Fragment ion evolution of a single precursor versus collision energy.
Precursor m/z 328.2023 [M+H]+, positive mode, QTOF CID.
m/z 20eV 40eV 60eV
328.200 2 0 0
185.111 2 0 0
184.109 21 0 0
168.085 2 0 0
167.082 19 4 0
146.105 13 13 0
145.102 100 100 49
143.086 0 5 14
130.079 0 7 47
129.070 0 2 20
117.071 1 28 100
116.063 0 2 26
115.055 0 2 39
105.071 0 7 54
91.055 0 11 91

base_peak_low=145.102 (C11H13+); base_peak_high=117.071 (C9H9+)
fragments	184.109 C8H14N3O2+; 167.082 C8H11N2O2+; 145.102 C11H13+; 143.086 C11H11+; 130.079 C10H10+; 129.070 C10H9+; 117.071 C9H9+; 116.063 C9H8+
formula	C19H25N3O2
name	4-(3-ethyl-1,2,4-oxadiazol-5-yl)-N-{6,7,8,9-tetrahydro-5H-benzo[7]annulen-5-yl}butanamide
smiles	CCc1noc(CCCC(=O)NC2CCCCc3ccccc32)n1
